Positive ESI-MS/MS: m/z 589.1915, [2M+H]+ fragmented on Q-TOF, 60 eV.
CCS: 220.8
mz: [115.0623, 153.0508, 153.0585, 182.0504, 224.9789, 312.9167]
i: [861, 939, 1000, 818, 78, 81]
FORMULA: C13H12F2N4O2
SMILES: O=C(NCc1n[nH]c(=O)[nH]1)C1CC1c1ccc(F)c(F)c1
NAME: 2-(3,4-difluorophenyl)-N-[(5-oxo-4,5-dihydro-1H-1,2,4-triazol-3-yl)methyl]cyclopropane-1-carboxamide
